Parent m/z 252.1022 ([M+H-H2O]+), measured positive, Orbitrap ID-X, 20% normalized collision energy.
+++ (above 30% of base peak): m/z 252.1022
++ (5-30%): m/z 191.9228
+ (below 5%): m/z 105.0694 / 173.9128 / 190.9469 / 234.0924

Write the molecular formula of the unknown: C16H15NO3. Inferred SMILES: Cc1cccc(C)c1NC(=O)c1ccccc1C(=O)O. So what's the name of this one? Ftaxilide.
